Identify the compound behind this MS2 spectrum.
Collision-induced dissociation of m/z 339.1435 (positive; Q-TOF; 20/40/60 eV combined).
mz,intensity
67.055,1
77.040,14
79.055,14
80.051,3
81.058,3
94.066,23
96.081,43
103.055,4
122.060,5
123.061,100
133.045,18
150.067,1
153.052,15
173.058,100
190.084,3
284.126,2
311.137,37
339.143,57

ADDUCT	[M+H]+
NEUTRAL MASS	338.1354
PRECURSOR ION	C16H18F3N4O+
FRAGMENTS	190.084 C9H11F3N+; 173.058 C9H8F3+; 133.045 C9H6F+; 103.055 C8H7+
FORMULA	C16H17F3N4O
RDBE	9
GROUPS	amide, benzene ring, trifluoromethyl
SMILES	Cc1cccc(C(NC(=O)C2CCc3[nH]nnc3C2)C(F)(F)F)c1
NAME	N-[2,2,2-trifluoro-1-(3-methylphenyl)ethyl]-4,5,6,7-tetrahydro-1H-1,2,3-benzotriazole-5-carboxamide
